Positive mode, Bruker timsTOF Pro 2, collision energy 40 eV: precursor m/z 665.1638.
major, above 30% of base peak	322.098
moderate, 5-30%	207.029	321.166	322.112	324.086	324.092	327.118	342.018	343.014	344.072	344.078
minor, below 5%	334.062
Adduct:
[2M+Na]+
Composition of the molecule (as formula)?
C15H16ClN3O3
Equivalents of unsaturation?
9
